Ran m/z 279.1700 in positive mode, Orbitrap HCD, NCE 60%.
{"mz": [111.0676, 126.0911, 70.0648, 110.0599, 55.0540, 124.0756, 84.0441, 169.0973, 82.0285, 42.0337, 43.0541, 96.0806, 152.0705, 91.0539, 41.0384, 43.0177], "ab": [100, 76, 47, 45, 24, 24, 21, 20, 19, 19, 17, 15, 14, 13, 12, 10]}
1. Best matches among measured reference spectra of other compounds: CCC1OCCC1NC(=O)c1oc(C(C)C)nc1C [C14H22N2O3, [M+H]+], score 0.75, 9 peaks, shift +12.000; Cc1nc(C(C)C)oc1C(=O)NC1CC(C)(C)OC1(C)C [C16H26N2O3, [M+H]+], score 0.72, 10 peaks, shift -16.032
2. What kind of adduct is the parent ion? [M+H]+
3. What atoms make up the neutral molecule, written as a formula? C15H22N2O3
4. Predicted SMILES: Cc1nc(C(C)C)oc1C(=O)NC1CCOC1C1CC1
